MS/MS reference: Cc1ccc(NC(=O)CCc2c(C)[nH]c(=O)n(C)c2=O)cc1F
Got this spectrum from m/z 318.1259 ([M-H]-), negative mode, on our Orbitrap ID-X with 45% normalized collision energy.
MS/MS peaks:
low abundance (up to 5%) | 110.0605 / 318.1250
less abundant (5 to 30%) | 41.0028 / 41.9980 / 151.0505 / 193.0609
abundant (over 30%) | 124.0561 / 139.0505
